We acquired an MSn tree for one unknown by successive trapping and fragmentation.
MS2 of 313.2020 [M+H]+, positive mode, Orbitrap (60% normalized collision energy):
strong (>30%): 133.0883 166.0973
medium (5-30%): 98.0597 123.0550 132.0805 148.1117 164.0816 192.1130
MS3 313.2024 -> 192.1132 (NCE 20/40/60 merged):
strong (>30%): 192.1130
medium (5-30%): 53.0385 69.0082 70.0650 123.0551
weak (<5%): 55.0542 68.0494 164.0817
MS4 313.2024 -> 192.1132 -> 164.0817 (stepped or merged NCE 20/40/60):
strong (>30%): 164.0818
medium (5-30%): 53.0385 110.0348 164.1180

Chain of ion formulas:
C18H25N4O+ -(C8H11N)-> C10H14N3O+ -(C2H4)-> C8H10N3O+
Question: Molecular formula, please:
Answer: C18H24N4O
Question: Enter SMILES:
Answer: Cc1ccc(C)c(N2CCN(c3nc(=O)c(C)c(C)[nH]3)CC2)c1
